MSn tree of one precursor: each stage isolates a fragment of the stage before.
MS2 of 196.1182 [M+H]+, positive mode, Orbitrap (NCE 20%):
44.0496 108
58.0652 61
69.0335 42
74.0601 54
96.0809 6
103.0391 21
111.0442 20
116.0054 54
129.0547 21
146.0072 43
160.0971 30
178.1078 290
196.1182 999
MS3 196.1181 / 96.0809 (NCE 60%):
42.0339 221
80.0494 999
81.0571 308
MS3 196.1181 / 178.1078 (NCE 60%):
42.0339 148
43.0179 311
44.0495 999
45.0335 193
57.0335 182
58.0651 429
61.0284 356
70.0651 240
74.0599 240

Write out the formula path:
C7H18NO5+, minus H2O gives C7H16NO4+
Question: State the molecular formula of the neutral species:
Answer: C7H17NO5
Question: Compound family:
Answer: Organic oxygen compounds > Organooxygen compounds > Carbohydrates and carbohydrate conjugates
Question: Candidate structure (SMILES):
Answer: CNCC(O)C(O)C(O)C(O)CO
Question: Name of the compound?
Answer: meglumine
